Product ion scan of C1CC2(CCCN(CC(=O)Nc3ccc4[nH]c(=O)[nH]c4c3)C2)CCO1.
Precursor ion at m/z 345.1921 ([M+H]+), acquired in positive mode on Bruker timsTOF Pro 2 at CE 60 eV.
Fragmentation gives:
tall [over 30%]: 123.0810 168.1391 | medium [5 to 30%]: 77.0391 79.0545 81.0702 84.0811 91.0546 93.0701 95.0859 97.0892 105.0705 110.0967 124.1127 140.1078 150.1285 162.0669 | short [up to 5%]: 82.0658 109.0886 122.0973
Ion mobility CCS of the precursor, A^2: 192.7
